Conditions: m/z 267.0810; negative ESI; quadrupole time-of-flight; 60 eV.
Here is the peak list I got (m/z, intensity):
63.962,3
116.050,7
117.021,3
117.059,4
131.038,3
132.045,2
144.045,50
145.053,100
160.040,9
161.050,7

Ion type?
[M-H]-
Composition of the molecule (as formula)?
C12H16N2O3S
Moieties:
lactam; sulfonamide; benzene ring
Proposed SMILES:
CCCNS(=O)(=O)c1ccc2c(c1)CCC(=O)N2
